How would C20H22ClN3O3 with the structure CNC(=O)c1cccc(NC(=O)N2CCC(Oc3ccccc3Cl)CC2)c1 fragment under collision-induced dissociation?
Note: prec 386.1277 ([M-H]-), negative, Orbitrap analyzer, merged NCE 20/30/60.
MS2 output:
> 30 %:
126.995 [C6H4ClO-]
5–30 %:
386.126 [C20H21ClN3O3-] 258.124 [C14H16N3O2-]
≤ 5 %:
175.051 [C9H7N2O2-] 149.072 [C8H9N2O-]
